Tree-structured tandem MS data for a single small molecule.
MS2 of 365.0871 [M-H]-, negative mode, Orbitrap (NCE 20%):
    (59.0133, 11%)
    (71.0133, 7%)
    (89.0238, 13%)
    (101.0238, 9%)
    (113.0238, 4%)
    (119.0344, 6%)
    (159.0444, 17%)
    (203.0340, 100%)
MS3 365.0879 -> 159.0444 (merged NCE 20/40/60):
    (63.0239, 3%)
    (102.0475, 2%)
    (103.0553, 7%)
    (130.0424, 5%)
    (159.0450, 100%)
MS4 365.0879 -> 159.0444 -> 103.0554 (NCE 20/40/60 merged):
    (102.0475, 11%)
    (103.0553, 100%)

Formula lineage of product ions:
C17H17O9- -(C7H10O7)-> C10H7O2- -(C2O2)-> C8H7-
1. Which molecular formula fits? C17H18O9
2. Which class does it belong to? Organic oxygen compounds > Organooxygen compounds > Carbohydrates and carbohydrate conjugates
3. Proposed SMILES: O=C(O)C=Cc1ccc2occc2c1OC1OC(CO)C(O)C(O)C1O
4. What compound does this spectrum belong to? Isopsoralenoside
